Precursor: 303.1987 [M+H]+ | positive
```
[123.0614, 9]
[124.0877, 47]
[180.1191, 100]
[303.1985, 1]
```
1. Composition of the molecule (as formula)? C17H23FN4
2. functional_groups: secondary amine; benzene ring; aryl fluoride
3. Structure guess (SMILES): Cc1ccc(F)c(CNC(C)(C)c2nnc3n2CCCC3)c1
4. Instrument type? Bruker timsTOF Pro 2
5. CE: 20 eV
6. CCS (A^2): 167.9
